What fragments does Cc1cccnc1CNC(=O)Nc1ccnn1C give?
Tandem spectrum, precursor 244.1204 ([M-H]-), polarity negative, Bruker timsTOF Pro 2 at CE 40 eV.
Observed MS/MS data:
81.0334,48 96.0573,100 96.0607,17
CCS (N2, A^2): 160.5
